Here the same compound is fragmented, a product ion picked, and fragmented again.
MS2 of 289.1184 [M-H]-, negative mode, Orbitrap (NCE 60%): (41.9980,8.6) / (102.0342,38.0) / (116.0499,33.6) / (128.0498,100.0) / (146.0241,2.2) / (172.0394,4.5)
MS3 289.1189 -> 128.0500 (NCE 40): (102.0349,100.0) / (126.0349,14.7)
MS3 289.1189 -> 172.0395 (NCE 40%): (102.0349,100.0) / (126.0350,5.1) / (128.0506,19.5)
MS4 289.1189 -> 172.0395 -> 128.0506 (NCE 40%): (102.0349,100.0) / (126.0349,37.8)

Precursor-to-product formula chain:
C15H17N2O4- -(C6H11NO4)-> C9H6N-
C15H17N2O4- -(C5H11NO2)-> C10H6NO2- -(CO2)-> C9H6N-
{"formula": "C15H18N2O4", "class": "Organic acids and derivatives / Carboxylic acids and derivatives", "smiles": "CC(C)(C)OC(=O)NC(Cc1ccc(C#N)cc1)C(=O)O"}
